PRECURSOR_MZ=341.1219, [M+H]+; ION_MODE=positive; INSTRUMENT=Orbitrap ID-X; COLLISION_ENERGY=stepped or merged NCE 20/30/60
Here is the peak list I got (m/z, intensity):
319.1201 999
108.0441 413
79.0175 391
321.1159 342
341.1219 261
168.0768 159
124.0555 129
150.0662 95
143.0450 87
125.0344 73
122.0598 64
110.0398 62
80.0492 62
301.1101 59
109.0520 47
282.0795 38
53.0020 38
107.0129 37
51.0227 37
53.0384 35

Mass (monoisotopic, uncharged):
340.1147
Molecular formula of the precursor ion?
C15H16F3N4O2+
Peak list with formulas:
321.1159 C15H15F2N4O2+, 301.1101 C15H14FN4O2+, 150.0662 C7H8N3O+, 122.0598 C7H8NO+, 108.0441 C6H6NO+, 80.0492 C5H6N+, 79.0175 C5H3O+, 53.0020 C3HO+
Which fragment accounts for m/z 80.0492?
C5H6N+
Which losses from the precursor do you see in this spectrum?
FH (hydrogen fluoride) to 321.1159
Which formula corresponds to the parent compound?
C15H15F3N4O2
Calc. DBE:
9
Groups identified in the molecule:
amide, pyridine, pyrazole, trifluoromethyl
In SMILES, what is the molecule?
O=C(CCc1ccc(=O)[nH]c1)N1CCn2nc(C(F)(F)F)cc2C1
